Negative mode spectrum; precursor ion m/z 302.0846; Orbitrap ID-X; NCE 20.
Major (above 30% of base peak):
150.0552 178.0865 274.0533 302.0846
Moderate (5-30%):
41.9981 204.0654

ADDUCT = [M-H]-
FORMULA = C16H17NO3S
FRAGMENTS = 274.0533 C14H12NO3S-, 204.0654 C11H10NO3-, 178.0865 C10H12NO2-, 150.0552 C8H8NO2-, 41.9981 CNO-
GROUPS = amide, alcohol, benzene ring, thiophene
SMILES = O=C(Cc1cccs1)NCC1(O)CCOc2ccccc21
